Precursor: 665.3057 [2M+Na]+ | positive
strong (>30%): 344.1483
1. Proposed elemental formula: C18H19N5O
2. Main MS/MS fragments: 344.1483 C18H19N5NaO+
3. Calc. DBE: 12
4. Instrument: Bruker timsTOF Pro 2
5. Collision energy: 40 eV
6. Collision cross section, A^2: 236.3
